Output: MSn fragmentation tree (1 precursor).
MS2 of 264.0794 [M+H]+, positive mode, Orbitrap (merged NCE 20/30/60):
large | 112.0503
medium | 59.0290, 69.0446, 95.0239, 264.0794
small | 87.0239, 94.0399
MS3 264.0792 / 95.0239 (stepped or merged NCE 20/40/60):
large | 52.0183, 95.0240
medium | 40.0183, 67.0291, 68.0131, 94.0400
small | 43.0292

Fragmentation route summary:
C9H12F2N3O4+, minus C5H9F2NO3 gives C4H3N2O+
{"formula": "C9H11F2N3O4", "smiles": "Nc1ccn(C2OC(CO)C(O)C2(F)F)c(=O)n1", "name": "gemcitabine", "main_family": "Trichocomaceae"}
